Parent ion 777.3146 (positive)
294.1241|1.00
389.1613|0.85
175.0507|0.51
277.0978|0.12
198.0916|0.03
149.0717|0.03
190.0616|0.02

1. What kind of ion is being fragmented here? [2M+H]+
2. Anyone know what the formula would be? C22H20N4O3
3. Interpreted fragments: 389.1613 C22H21N4O3+, 294.1241 C17H16N3O2+, 277.0978 C17H13N2O2+, 175.0507 C9H7N2O2+
4. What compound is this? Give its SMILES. c1cc(Cn2ccccc2=O)ccc1CNC(=O)c1cn(C)nc1-c1ccoc1
5. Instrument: Bruker timsTOF Pro 2
6. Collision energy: stepped 20/40/60 eV
7. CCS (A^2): 256.4
